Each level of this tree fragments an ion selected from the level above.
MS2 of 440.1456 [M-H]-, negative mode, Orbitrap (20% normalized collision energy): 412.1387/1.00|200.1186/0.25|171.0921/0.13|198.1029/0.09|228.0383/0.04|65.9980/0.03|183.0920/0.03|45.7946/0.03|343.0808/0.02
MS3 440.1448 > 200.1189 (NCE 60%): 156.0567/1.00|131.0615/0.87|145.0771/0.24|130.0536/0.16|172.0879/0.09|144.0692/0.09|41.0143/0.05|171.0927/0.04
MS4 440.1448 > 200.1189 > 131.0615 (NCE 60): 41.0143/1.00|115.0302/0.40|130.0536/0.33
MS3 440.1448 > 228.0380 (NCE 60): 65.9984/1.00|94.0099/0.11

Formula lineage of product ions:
C21H17F3N7O- -(C9H3F3N4O)-> C12H14N3- -(C4H7N)-> C8H7N2-
{"formula": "C21H18F3N7O", "smiles": "Cc1ccc2nc(C3CCCN3C(=O)c3cn(-c4ccc(C(F)(F)F)cn4)nn3)[nH]c2c1"}
